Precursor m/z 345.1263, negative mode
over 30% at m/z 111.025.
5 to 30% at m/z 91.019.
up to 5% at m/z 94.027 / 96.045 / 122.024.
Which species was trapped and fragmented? [M-H]-
Candidate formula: C18H19FN2O4
If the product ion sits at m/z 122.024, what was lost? C12H14FNO2
How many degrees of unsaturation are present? 10
Deduced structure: CN1CC(NC(=O)c2ccc(COc3ccc(F)cc3)o2)CCC1=O
Instrument: Bruker timsTOF Pro 2
Collision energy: 60 eV
CCS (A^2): 189.1
